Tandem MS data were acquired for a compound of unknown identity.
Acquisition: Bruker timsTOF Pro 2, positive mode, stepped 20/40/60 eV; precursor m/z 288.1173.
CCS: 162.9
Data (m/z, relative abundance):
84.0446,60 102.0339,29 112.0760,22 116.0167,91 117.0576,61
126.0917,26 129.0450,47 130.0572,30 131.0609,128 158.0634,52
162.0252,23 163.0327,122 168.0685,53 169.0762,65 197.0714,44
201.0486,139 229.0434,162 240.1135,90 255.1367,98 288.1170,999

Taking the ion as [M+H]+, the neutral mass is 288.1173 - 1.0073 = 287.1100 Da.
Against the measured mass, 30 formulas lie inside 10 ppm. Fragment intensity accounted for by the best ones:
C7H19ClFN7S +1.8 ppm, 53%
C15H17N3OS +2.8 ppm, 98%
C7H16ClF2N7O +9.5 ppm, 52%
best_formula=C15H17N3OS ppm_error=+2.8 rdbe=9
Product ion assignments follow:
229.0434 C12H9N2OS+, loss of C3H9N
201.0486 C11H9N2S+, loss of C4H9NO
163.0327 C8H7N2S+, loss of C7H11NO
131.0609 C8H7N2+, loss of C7H11NOS
116.0167 C4H6NOS+, loss of C11H12N2
These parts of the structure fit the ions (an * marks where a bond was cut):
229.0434 *CCC(Sc1nncc2ccccc12)C(*)=O
201.0486 *CCC(*)Sc1nncc2ccccc12
163.0327 *Sc1nncc2ccccc12
131.0609 *c1nncc2ccccc12
Record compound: 3-(phthalazin-1-ylsulfanyl)-1-(propan-2-yl)pyrrolidin-2-one [C15H17N3OS] CC(C)N1CCC(Sc2nncc3ccccc23)C1=O
